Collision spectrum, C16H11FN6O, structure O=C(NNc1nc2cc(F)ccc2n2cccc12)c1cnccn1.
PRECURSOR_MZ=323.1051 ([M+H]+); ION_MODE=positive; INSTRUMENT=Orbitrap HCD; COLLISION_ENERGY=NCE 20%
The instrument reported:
173.0509; 5 / 200.0617; 16 / 201.0697; 4 / 243.0678; 3 / 305.0950; 18 / 323.1055; 100
